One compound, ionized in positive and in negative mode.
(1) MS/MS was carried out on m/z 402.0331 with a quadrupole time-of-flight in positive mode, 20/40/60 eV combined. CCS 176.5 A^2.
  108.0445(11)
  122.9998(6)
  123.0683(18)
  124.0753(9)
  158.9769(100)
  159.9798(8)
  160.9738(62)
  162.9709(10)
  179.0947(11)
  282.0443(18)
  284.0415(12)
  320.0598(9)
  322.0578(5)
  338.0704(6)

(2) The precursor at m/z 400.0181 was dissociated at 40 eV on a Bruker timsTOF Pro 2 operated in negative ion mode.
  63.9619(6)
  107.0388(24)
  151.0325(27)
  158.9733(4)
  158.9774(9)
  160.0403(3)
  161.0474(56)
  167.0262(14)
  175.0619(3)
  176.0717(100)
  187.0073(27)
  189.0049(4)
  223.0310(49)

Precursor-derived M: 401.0258 from 402.0331 as [M+H]+, 401.0254 from 400.0181 as [M-H]-.
Q: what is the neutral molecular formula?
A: C17H17Cl2NO4S
Q: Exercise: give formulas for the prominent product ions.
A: from the [M+H]+ precursor, 179.0947 C10H13NO2+, 158.9769 C7H5Cl2+, 123.0683 C7H9NO+, 122.9998 C7H4Cl+, 108.0445 C6H6NO+
Q: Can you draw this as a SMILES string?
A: COc1ccccc1NC(=O)C(C)S(=O)(=O)Cc1ccc(Cl)cc1Cl
